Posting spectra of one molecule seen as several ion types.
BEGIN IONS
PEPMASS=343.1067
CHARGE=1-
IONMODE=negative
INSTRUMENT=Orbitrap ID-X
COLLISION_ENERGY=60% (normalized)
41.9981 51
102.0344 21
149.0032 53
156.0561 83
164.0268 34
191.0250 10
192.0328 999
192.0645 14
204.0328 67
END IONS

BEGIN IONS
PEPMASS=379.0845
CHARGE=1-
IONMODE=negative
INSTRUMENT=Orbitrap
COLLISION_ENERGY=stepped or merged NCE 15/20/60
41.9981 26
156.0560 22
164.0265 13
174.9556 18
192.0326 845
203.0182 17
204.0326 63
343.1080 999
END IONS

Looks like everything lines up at 344.1140 from 343.1067 as [M-H]-, 344.1151 from 379.0845 as [M+Cl]- neutral.
What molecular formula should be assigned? C16H17ClN6O. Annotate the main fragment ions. from the [M-H]- precursor, 204.0328 C10H7ClN3-, 192.0328 C9H7ClN3-, 156.0561 C9H6N3-, 41.9981 CNO-. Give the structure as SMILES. Cc1nn(C)cc1C(=O)NCCc1nc(-c2ccc(Cl)cc2)n[nH]1.
